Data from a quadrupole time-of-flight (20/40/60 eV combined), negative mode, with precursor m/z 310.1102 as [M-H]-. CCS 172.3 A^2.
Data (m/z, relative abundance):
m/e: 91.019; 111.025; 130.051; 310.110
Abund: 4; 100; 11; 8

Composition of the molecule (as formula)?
C15H18FNO5
Major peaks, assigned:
130.051 C5H8NO3-, 111.025 C6H4FO-, 91.019 C6H3O-
DBE:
7
Suggested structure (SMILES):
c1(OCCCC(=O)N2CCOCC2C(=O)O)ccccc1F
Known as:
4-[4-(2-fluorophenoxy)butanoyl]morpholine-3-carboxylic acid
